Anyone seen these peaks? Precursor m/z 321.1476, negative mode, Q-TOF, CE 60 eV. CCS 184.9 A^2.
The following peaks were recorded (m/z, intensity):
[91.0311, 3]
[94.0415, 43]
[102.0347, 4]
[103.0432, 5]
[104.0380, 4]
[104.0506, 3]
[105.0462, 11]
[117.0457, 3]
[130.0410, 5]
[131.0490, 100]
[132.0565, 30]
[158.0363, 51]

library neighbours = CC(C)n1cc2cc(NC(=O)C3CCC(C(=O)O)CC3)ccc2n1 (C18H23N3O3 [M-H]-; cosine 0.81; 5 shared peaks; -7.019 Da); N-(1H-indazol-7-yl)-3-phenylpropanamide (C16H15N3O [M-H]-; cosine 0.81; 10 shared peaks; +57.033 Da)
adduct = [M-H]-
neutral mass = 322.1542
candidate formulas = C11H23ClF4N4 (+0.4 ppm), C17H18N6O (+2.1 ppm), C12H18F4N6 (+6.1 ppm), C14H24F2N2O2S (+6.9 ppm); 39 CHNOPSFCl formulas within 10 ppm
formula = C17H18N6O
fragments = 158.0363 C8H4N3O-; 132.0565 C7H6N3-; 130.0410 C7H4N3-; 105.0462 C6H5N2-; 94.0415 C4H4N3-
smiles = O=C(Nc1ccc2[nH]ncc2c1)C1CCN(c2cnccn2)CC1
